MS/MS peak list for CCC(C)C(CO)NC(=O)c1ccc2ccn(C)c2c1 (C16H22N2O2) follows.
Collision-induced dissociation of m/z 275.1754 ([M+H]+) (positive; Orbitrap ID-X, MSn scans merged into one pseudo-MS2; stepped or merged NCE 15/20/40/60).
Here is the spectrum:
<pre>
275.1753 ... 11% C16H23N2O2+
158.0600 ... 100% C10H8NO+
148.0755 ... 7%
130.0650 ... 55% C9H8N+
128.0494 ... 5% C9H6N+
105.0446 ... 5%
103.0541 ... 30%
102.0463 ... 4%
100.1120 ... 4% C6H14N+
95.0491 ... 16% C6H7O+
77.0385 ... 33% C6H5+
53.0385 ... 2% C4H5+
51.0229 ... 8% C4H3+
</pre>
